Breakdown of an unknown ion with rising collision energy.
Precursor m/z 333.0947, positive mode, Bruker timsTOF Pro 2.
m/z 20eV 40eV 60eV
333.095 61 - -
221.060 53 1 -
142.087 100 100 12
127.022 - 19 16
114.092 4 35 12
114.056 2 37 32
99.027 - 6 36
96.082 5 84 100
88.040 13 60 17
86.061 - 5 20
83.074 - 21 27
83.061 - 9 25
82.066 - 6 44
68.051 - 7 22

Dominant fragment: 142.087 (C7H12NO2+) at low energy, 96.082 (C6H10N+) at high energy.
Question: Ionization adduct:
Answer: [M+H]+
Question: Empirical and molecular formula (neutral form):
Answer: C13H20N2O4S2
Question: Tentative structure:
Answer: Cc1cc(S(=O)(=O)NC2CCN(CC(=O)O)CC2)sc1C
Question: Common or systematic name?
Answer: 2-[4-(4,5-dimethylthiophene-2-sulfonamido)piperidin-1-yl]acetic acid
